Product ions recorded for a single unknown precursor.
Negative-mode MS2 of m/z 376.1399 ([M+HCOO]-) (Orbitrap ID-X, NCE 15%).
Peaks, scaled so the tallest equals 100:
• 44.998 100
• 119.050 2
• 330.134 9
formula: C18H21NO5
smiles: CCOC(=O)N1CC2CC3(C(=O)c4ccccc4)CC(C1)C2(O)O3
